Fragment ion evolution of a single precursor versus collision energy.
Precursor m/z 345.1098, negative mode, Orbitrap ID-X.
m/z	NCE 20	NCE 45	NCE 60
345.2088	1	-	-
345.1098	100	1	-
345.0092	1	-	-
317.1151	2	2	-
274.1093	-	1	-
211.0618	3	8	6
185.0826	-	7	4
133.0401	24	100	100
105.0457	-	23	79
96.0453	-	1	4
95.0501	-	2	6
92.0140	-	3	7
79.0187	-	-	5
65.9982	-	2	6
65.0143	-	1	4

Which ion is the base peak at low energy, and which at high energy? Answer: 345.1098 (C18H13N6O2-) and 133.0401 (C7H5N2O-), respectively.
Adduct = [M-H]-
Formula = C18H14N6O2
Smiles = c1(NC(=O)c2cn[nH]c2-c2ccco2)ccc(Nc2ncccn2)cc1
